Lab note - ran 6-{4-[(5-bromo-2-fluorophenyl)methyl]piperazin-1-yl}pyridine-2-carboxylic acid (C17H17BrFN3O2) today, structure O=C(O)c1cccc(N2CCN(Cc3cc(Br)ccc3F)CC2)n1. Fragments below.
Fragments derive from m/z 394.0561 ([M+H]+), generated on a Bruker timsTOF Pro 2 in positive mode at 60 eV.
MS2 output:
**large, >30%** 186.9557 [C7H5BrF+]
**medium, 5-30%** 78.0344 [C5H4N+] 93.0451 [C5H5N2+] 107.0298 [C7H4F+] 108.0374 [C7H5F+] 119.0611 121.0763 [C7H9N2+] 165.0659 [C8H9N2O2+] 191.0818 [C10H11N2O2+]
**small, <5%** 105.0449 [C6H5N2+] 106.0524 [C6H6N2+] 118.0658 121.0406 122.0526 [C8H7F+] 133.0764 [C8H9N2+] 145.0756 [C9H9N2+] 160.0871 [C9H10N3+] 227.9825 [C9H8BrFN+]
Ion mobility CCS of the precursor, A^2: 180.5
